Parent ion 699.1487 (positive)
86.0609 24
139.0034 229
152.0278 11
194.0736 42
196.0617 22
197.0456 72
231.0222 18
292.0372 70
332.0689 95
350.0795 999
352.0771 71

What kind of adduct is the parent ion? [2M+H]+. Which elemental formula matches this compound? C17H16ClNO5. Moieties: carboxylic acid, amide, benzene ring, morpholine, furan, aryl chloride. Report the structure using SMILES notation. CC1COC(c2cccc(Cl)c2)CN1C(=O)c1cc(C(=O)O)co1. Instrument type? Bruker timsTOF Pro 2. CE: 20/40/60 eV combined. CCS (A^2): 243.8.
